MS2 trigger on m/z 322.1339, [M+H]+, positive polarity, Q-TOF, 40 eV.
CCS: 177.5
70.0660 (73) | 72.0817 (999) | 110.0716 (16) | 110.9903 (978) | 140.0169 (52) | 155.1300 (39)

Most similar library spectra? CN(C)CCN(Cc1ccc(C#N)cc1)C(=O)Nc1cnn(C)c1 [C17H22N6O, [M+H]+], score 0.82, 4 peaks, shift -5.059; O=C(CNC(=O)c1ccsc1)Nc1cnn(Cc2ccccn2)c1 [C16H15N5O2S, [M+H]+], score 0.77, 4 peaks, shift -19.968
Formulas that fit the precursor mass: C9H22F2N3O5P (+0.3 ppm), C14H19N5O2S (+2.1 ppm), C13H23NO6S (+6.3 ppm), C18H21ClFNO (-9.2 ppm), C11H20F5N3S (-9.9 ppm); 46 CHNOPSFCl formulas within 10 ppm
Assigned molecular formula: C14H19N5O2S
Proposed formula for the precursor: C14H20N5O2S+
Identify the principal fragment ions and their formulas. 155.1300 C7H15N4+, 140.0169 C6H6NOS+, 110.9903 C5H3OS+, 72.0817 C4H10N+, 70.0660 C4H8N+
Proposed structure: CN(C)CCn1ccc(NC(=O)CNC(=O)c2cccs2)n1
